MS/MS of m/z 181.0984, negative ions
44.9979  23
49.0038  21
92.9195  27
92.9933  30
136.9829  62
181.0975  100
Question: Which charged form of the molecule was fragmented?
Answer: [M-H]-
Question: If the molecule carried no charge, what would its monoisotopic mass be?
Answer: 182.1055
Question: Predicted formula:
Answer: C9H14N2O2
Question: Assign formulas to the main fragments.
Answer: 44.9979 CHO2-
Question: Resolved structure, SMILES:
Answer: Cc1cnn(C(C(=O)O)C(C)C)c1
Question: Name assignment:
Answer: 3-methyl-2-(4-methyl-1H-pyrazol-1-yl)butanoic acid
Question: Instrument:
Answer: Orbitrap ID-X
Question: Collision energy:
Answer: merged NCE 20/30/60
